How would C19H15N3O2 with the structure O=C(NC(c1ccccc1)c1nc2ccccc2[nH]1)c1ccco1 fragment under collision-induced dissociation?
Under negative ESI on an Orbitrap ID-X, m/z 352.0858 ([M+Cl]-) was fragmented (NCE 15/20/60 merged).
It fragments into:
316.1089 | 100; 117.0451 | 5; 110.0240 | 12; 41.9980 | 23
